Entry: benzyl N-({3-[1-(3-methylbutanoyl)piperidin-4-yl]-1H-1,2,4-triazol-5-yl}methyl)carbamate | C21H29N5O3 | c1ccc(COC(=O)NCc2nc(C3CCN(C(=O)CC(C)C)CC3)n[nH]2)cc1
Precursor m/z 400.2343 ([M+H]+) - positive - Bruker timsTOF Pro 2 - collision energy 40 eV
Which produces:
**30-100%** 91.055 [C7H7+]
**5-30%** 153.114 [C7H13N4+] 255.161 [C15H19N4+] 272.188 [C15H22N5+]
**0-5%** 82.066 [C5H8N+] 165.114 [C8H13N4+] 180.125 [C8H14N5+] 208.120 [C9H14N5O+] 224.115 [C9H14N5O2+] 257.177 [C15H21N4+] 316.178 [C16H22N5O2+]
Collision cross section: 191.0
